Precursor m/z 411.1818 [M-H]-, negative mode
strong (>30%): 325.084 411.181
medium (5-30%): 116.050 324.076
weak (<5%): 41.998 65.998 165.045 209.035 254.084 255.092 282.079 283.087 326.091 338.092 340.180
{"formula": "C25H24N4O2", "fragments": "338.092 C21H12N3O2-; 325.084 C20H11N3O2-; 324.076 C20H10N3O2-; 254.084 C18H10N2-; 209.035 C12H5N2O2-; 116.050 C8H6N-", "diagnostic_ions": "41.998 = cyanate", "name": "bisindolylmaleimide i", "smiles": "CN(C)CCCn1cc(C2=C(c3c[nH]c4ccccc34)C(=O)NC2=O)c2ccccc21", "instrument": "Orbitrap ID-X", "collision_energy": "45% (normalized)"}
